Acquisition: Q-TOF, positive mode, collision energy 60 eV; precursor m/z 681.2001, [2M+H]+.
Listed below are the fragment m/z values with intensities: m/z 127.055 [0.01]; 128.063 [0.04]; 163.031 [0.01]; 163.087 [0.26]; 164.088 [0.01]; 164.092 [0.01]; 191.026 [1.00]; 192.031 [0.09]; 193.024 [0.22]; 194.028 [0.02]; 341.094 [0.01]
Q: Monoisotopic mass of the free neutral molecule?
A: 340.0979
Q: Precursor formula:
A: C38H35Cl2N4O4+
Q: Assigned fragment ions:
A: 191.026 C11H8ClO+, 163.087 C9H11N2O+, 128.063 C10H8+
Q: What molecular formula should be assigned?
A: C19H17ClN2O2
Q: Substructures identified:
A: amide, aniline nitrogen, benzene ring, furan, aryl chloride
Q: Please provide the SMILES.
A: CNC(=O)c1cccc(NCc2ccc(-c3ccccc3Cl)o2)c1
